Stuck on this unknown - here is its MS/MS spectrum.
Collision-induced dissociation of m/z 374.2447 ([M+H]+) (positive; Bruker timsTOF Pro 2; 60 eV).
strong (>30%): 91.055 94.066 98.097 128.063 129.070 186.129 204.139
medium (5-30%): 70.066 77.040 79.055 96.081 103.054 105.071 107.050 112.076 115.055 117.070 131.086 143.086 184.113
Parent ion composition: C21H32N3O3+. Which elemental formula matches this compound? C21H31N3O3. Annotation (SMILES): CNC(=O)C1CCN(C(=O)CN2CCCC(CO)(c3ccccc3)C2)CC1.
